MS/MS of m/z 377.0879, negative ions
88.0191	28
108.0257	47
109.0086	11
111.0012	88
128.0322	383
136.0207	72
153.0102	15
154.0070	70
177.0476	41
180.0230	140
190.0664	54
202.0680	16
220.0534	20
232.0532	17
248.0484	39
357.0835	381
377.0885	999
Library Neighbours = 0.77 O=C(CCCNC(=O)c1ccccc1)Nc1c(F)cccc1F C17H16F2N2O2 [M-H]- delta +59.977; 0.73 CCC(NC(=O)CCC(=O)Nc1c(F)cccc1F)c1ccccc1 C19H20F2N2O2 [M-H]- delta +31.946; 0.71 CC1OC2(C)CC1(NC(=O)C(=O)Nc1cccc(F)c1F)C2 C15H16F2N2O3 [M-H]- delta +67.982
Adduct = [M-H]-
Candidate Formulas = C19H17ClF2N2O2 (+1.4 ppm), C15H15F5N4S (+3.7 ppm), C14H23ClF3O4P (-6.0 ppm), C10H21Cl2FN6O4 (-8.9 ppm), C17H25ClFO2PS (-8.9 ppm); 156 CHNOPSFCl formulas within 10 ppm
Formula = C19H17ClF2N2O2
Smiles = O=C(Nc1cc(F)ccc1F)C1CCCN(C(=O)c2ccc(Cl)cc2)C1
Instrument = Bruker timsTOF Pro 2
Collision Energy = 20/40/60 eV combined
Ccs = 192.1
